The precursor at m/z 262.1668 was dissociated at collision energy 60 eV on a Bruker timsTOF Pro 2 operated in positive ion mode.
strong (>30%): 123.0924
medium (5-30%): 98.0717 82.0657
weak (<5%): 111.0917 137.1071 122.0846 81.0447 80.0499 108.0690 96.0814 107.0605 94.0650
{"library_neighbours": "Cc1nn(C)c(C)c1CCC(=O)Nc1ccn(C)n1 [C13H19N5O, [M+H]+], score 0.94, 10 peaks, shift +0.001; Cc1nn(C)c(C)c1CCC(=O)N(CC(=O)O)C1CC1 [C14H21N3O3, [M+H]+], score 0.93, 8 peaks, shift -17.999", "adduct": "[M+H]+", "formula": "C13H19N5O", "fragments": "123.0924 C7H11N2+; 111.0917 C6H11N2+; 98.0717 C4H8N3+", "rdbe": "7", "smiles": "n1c(C)c(CCC(=O)Nc2cc(C)n[nH]2)c(C)n1C", "name": "N-(3-methyl-1H-pyrazol-5-yl)-3-(1,3,5-trimethyl-1H-pyrazol-4-yl)propanamide"}
